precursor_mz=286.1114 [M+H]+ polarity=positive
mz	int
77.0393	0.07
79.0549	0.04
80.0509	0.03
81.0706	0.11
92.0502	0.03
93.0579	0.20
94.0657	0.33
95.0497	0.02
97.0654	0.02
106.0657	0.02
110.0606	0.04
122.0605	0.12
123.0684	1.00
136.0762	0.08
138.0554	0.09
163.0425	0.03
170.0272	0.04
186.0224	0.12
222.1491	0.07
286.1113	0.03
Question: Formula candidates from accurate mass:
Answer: C12H17FN3O2P (-0.4 ppm), C13H19NO4S (+2.3 ppm), C14H15N5S (-2.4 ppm); 26 CHNOPSFCl formulas within 10 ppm
Question: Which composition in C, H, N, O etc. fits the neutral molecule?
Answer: C13H19NO4S
Question: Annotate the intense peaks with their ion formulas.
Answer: 123.0684 C7H9NO+; 94.0657 C6H8N+; 93.0579 C6H7N+
Question: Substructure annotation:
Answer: methoxy, aniline nitrogen, sulfonamide, benzene ring
Question: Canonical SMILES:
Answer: c1(NS(=O)(=O)CC2CCCCO2)cccc(OC)c1
Question: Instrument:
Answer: Bruker timsTOF Pro 2
Question: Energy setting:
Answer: stepped 20/40/60 eV
Question: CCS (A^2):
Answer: 163.0
